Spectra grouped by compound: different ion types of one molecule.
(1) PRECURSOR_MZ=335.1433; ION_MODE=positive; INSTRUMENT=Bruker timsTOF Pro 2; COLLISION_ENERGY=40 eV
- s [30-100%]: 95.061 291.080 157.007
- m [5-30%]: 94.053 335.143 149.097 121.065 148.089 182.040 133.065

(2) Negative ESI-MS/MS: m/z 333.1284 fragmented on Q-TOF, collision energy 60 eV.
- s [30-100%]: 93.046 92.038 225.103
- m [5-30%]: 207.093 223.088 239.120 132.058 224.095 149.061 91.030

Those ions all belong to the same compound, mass 334.1360 from 335.1433 as [M+H]+, 334.1357 from 333.1284 as [M-H]-.
1. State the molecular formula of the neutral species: C17H22N2O3S
2. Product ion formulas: from the [M-H]- precursor, 93.046 C5H5N2-; 92.038 C5H4N2-; 91.030 C5H3N2-
3. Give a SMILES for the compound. CCOc1ccc(C(C)(C)C)cc1S(=O)(=O)Nc1ccncc1
